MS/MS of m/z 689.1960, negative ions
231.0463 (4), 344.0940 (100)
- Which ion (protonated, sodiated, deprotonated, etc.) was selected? [2M-H]-
- Molecular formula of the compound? C18H16FNO5
- For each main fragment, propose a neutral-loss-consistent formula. 344.0940 C18H15FNO5-
- Predicted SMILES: O=C(O)C1COCCN1C(=O)c1ccc(Oc2cccc(F)c2)cc1
- Which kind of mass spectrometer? Bruker timsTOF Pro 2
- Collision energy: 20 eV
- Collision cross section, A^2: 250.0
